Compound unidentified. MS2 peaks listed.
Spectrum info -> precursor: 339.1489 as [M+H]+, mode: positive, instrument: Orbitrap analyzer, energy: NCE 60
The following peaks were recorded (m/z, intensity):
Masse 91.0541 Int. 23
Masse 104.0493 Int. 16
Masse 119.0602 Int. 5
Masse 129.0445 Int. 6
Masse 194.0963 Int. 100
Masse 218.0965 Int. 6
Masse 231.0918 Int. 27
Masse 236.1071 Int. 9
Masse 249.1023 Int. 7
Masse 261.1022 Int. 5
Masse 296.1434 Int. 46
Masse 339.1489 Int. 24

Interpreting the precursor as [M+H]+ gives M = 339.1489 - 1.0073, i.e. 338.1416 Da.
Against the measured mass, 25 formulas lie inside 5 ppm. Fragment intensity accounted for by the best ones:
C13H16F2N8O +0.3 ppm, 100%
C23H18N2O -0.9 ppm, 100%
C10H17F3N8O2 -3.1 ppm, 98%
C20H19FN2O2 -4.2 ppm, 100%
Rather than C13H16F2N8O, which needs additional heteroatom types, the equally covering C23H18N2O is selected (-0.9 ppm, RDBE 16).
Annotated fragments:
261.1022 C17H13N2O+, loss of benzene (C6H6)
249.1023 C16H13N2O+, loss of C7H6
231.0918 C16H11N2+, loss of C7H8O
91.0541 C7H7+, loss of C16H12N2O
Taken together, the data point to Cc1ccc(-n2c(-c3ccccc3)cc(-c3ccccc3)nc2=O)cc1 (C23H18N2O).
Caveat: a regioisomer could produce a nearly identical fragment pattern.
